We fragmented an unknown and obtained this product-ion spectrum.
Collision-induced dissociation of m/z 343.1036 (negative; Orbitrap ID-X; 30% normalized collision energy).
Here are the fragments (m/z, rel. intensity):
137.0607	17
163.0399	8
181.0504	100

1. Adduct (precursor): [M-H]-
2. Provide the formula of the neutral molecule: C15H20O9
3. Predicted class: Organooxygen compounds / Carbohydrates and carbohydrate conjugates
4. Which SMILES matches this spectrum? O=C(O)CCc1cccc(O)c1OC1OC(CO)C(O)C(O)C1O
